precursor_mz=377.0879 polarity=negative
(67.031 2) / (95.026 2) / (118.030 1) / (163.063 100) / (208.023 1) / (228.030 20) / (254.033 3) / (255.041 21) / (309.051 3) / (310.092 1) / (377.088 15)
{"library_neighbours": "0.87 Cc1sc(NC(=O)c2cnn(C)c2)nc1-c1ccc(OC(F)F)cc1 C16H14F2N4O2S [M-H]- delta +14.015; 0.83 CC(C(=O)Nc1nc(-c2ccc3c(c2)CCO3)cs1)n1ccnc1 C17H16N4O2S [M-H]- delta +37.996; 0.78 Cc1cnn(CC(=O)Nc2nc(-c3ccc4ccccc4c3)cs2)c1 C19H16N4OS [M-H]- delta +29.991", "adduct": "[M-H]-", "candidate_formulas": "C17H16F2N4O2S (-2.7 ppm), C11H15FN6O8 (+4.3 ppm), C16H23FO5S2 (-5.1 ppm), C15H21F2N2O3PS (-7.1 ppm); 156 CHNOPSFCl formulas within 10 ppm", "formula": "C17H16F2N4O2S", "smiles": "Cc1sc(NC(=O)C(C)n2ccnc2)nc1-c1ccc(OC(F)F)cc1", "instrument": "Bruker timsTOF Pro 2", "collision_energy": "40 eV", "ccs": "194.7"}
